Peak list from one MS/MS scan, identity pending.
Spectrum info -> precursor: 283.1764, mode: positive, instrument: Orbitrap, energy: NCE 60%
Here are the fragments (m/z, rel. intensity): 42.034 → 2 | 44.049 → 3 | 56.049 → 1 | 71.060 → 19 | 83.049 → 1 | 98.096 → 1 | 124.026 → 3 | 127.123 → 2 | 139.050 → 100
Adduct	[M+H]+
Formula	C13H22N4O3
Groups	amide, alcohol, methoxy, tertiary amine, piperazine, pyrazole
Smiles	COc1nn(C)cc1C(=O)N1CCN(CC(C)O)CC1
